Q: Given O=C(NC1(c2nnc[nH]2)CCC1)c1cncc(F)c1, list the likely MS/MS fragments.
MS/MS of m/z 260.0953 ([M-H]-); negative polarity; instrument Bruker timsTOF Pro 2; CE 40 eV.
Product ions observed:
68.0248 (7, C2H2N3-), 76.0190 (12, C5H2N-), 92.0250 (65, C4H2N3-), 93.0202 (60, C3HN4-), 96.0254 (85, C5H3FN-), 120.0570 (100, C6H6N3-), 135.0317 (100, C5H3N4O-), 136.0208 (17, C7H3FNO-), 138.0363 (25), 139.0311 (17, C6H4FN2O-), 142.0282 (18), 142.0411 (19), 163.0314 (20, C8H4FN2O-), 164.0265 (23), 169.0403 (10), 169.0516 (20), 185.0469 (8, C9H5N4O-), 197.0348 (68, C9H3N5O-), 217.0407 (73, C9H4FN5O-), 232.0638 (40, C10H7FN5O-)
Collision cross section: 156.1
